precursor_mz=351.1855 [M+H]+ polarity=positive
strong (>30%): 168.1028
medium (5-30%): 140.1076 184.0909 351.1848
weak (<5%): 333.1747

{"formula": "C17H26N4O2S", "fragments": "184.0909 C8H14N3S+, 168.1028 C9H14NO2+, 140.1076 C8H14NO+", "smiles": "O=C(CN1CCCCCCC1=O)Nc1ncc(C2CCNCC2)s1", "instrument": "Bruker timsTOF Pro 2", "collision_energy": "20 eV", "ccs": "188.2"}
